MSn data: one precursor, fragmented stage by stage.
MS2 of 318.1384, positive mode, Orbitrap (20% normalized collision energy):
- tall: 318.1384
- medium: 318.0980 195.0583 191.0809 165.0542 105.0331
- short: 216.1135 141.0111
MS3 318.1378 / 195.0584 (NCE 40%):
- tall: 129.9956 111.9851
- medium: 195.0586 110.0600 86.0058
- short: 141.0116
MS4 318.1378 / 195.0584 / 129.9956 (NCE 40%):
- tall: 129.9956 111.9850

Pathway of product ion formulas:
C15H20N5OS+, minus C6H9N3 gives C9H11N2OS+
Q: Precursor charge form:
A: [M+H]+
Q: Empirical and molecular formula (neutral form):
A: C15H19N5OS
Q: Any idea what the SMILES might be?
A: s1cnc(C(=O)N2CCCC(N(C)c3ncc(C)cn3)C2)c1
